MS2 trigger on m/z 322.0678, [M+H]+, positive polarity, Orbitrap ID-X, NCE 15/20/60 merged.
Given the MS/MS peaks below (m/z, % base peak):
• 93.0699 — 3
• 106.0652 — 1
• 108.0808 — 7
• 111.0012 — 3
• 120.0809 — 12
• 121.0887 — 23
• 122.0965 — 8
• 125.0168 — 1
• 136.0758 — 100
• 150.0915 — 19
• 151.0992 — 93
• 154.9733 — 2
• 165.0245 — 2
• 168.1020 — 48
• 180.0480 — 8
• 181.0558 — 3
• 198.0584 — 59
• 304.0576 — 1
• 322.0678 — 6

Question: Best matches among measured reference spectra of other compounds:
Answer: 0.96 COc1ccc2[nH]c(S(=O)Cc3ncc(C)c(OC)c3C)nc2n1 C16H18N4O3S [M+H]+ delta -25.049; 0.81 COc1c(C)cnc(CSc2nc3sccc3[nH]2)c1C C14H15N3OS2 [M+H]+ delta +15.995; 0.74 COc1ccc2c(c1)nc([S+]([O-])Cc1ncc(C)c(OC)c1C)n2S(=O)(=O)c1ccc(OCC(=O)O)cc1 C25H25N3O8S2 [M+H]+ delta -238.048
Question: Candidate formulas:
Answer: C14H15N3O2S2 (-0.1 ppm), C8H14F3N3O5S (-0.3 ppm), C10H12FN3O8 (-1.0 ppm), C11H13F2N3O4S (+3.2 ppm), C22H8FNO (+4.8 ppm); 38 CHNOPSFCl formulas within 5 ppm
Question: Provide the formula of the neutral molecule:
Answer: C14H15N3O2S2
Question: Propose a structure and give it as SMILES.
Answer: c1([S+]([O-])Cc2ncc(C)c(OC)c2C)nc2sccc2[nH]1
